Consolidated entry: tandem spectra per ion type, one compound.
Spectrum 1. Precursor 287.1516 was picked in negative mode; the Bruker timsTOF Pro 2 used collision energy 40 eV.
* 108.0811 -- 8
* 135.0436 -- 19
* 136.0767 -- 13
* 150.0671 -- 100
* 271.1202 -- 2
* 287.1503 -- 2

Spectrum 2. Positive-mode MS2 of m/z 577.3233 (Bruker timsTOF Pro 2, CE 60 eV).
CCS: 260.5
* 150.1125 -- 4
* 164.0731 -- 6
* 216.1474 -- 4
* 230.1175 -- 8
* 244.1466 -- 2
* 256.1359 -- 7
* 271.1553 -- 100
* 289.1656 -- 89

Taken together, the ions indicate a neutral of 288.1589 from 287.1516 as [M-H]-, 288.1580 from 577.3233 as [2M+H]+.
Q: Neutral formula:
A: C15H20N4O2
Q: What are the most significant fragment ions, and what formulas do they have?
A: from the [2M+H]+ precursor, 289.1656 C15H21N4O2+; 271.1553 C15H19N4O+
Q: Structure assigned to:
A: N-(3-ethyl-4-methyl-1H-pyrazol-5-yl)-2-hydroxy-6-(propan-2-yl)pyridine-4-carboxamide
Q: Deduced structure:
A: CCc1n[nH]c(NC(=O)c2cc(O)nc(C(C)C)c2)c1C
